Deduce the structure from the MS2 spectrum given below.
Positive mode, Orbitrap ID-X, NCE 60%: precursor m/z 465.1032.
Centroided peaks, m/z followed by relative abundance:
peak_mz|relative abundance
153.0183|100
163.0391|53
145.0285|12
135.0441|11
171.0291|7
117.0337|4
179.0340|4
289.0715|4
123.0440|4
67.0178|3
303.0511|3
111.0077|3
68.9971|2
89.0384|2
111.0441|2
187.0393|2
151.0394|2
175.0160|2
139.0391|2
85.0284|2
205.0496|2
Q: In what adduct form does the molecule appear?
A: [M+H]+
Q: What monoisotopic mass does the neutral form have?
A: 464.0955
Q: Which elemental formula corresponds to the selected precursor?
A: C21H21O12+
Q: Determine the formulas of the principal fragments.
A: 163.0391 C9H7O3+, 153.0183 C7H5O4+, 145.0285 C9H5O2+
Q: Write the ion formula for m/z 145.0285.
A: C9H5O2+
Q: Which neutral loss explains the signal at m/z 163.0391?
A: C12H14O9
Q: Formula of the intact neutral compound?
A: C21H20O12
Q: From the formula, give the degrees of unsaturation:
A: 12
Q: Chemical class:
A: Flavonoids / Flavonoid glycosides
Q: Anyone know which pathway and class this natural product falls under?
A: Shikimates and Phenylpropanoids; Flavonoids; Flavanones
Q: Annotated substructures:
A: carboxylic acid, ketone, phenol, alcohol, glycoside, benzene ring
Q: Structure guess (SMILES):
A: O=C1CC(c2ccc(O)c(O)c2)Oc2cc(OC3OC(C(=O)O)C(O)C(O)C3O)cc(O)c21
Q: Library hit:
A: Eriodictyol 7-O-glucuronide
